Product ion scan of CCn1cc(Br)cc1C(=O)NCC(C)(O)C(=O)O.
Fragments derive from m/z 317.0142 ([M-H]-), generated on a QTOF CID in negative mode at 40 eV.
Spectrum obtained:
strong (>30%): 143.9449 [C4H3BrN-] 242.9775 [C8H8BrN2O2-]
medium (5-30%): 78.9193 [Br-] 98.0249 [C4H4NO2-] 186.9515 [C5H4BrN2O-] 271.0087 [C10H12BrN2O2-] 317.0145 [C11H14BrN2O4-]
weak (<5%): 70.0292 [C3H4NO-] 165.9975 198.9515 [C6H4BrN2O-] 214.9828 [C7H8BrN2O-] 226.9823 [C8H8BrN2O-] 299.0031 [C11H12BrN2O3-]
